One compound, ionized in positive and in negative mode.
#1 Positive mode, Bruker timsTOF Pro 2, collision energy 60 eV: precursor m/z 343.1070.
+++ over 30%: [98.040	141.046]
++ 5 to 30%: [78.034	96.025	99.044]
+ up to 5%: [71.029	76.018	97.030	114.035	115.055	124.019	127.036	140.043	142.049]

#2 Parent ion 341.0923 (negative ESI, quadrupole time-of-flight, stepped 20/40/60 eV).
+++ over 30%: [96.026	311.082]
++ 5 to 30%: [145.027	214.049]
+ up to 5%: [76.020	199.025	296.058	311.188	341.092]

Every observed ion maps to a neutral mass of 342.0997 from 343.1070 as [M+H]+; 342.0996 from 341.0923 as [M-H]-.
Question: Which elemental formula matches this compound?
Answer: C16H14F4N2O2
Question: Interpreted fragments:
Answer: from the [M-H]- precursor, 311.082 C15H11F4N2O-; 296.058 C14H8F4N2O-; 145.027 C7H4F3-; 76.020 C5H2N-
Question: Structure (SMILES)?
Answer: CC(CO)(NC(=O)c1cncc(F)c1)c1cccc(C(F)(F)F)c1
